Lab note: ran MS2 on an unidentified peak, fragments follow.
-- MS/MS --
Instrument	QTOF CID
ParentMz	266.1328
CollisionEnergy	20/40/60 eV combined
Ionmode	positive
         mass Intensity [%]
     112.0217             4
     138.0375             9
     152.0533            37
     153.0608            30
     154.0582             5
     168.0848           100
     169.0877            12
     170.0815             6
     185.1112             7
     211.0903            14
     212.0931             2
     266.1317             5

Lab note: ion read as [M+H]+, so M = 266.1328 - 1.0073 = 265.1255 Da.
With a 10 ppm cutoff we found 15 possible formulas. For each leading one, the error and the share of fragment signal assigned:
C10H20FN3O2S -1.9 ppm, 70%
C13H19N3OS +2.4 ppm, 89%
C11H24NO2PS -3.8 ppm, 61%
Scoring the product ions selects C13H19N3OS (mass error +2.4 ppm, RDBE 6).
Fragment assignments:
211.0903 C10H15N2OS+, loss of C3H5N
185.1112 C9H17N2S+, loss of C4H3NO
168.0848 C9H14NS+, loss of C4H6N2O
153.0608 C8H11NS+, loss of C5H9N2O
152.0533 C8H10NS+, loss of C5H10N2O
138.0375 C7H8NS+, loss of C6H12N2O
112.0217 C5H6NS+, loss of C8H14N2O
Taken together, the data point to 1-[1-(4-tert-butyl-1,3-thiazol-2-yl)ethyl]-3-(prop-2-yn-1-yl)urea (C13H19N3OS; C#CCNC(=O)NC(C)c1nc(C(C)(C)C)cs1).
